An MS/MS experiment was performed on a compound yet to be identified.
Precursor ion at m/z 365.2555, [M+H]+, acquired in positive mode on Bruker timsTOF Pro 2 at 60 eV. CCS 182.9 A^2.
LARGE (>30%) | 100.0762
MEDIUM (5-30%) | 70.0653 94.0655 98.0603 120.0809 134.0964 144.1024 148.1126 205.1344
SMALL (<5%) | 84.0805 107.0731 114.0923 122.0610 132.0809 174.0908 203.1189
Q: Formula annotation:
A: C19H32N4O3
Q: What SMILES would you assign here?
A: CNC(=O)c1ccc(C2CCCCN2CC(O)CN2CCOCC2)n1C
